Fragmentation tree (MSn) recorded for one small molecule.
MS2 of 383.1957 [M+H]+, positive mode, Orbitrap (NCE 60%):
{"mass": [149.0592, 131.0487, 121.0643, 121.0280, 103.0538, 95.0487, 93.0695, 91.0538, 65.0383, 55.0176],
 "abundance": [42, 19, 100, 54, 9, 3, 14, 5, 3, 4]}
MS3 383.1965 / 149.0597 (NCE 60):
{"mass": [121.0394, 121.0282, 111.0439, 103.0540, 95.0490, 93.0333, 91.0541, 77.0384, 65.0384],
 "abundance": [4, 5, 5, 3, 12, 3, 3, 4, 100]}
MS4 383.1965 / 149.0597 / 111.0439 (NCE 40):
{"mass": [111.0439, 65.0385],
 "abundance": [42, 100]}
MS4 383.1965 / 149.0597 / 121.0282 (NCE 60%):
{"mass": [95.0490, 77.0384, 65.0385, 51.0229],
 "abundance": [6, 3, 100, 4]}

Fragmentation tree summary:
C22H27N2O4+, minus C13H18N2O2 gives C9H9O2+, minus C3H2 gives C6H7O2+
C22H27N2O4+, minus C13H18N2O2 gives C9H9O2+, minus C2H4 gives C7H5O2+
formula	C22H26N2O4
smiles	CCOc1ccccc1C(=O)N1CCCC1C(=O)NCCc1ccc(O)cc1
